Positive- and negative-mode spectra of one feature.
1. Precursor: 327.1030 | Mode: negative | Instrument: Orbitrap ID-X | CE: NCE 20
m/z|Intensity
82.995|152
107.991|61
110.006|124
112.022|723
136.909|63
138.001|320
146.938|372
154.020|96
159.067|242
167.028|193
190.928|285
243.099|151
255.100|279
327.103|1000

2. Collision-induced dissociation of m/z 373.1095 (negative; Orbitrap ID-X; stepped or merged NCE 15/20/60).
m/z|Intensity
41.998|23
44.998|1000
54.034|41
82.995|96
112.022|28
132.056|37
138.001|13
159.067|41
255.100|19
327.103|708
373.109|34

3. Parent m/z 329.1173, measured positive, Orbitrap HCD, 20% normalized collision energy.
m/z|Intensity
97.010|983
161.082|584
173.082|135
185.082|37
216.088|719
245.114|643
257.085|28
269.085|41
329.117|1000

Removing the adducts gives 328.1103 from 327.1030 as [M-H]-; 328.1113 from 373.1095 as [M+HCOO]-; 328.1100 from 329.1173 as [M+H]+.
Question: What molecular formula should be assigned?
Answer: C15H16N6OS
Question: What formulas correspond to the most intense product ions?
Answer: from the [M-H]- precursor, 167.028 C7H7N2OS-, 159.067 C8H7N4-, 138.001 C6H4NOS-, 112.022 C5H6NS-, 82.995 C4H3S-
Question: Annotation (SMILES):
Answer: Cn1nc(-c2cnccn2)cc1CNC(=O)NCc1cccs1
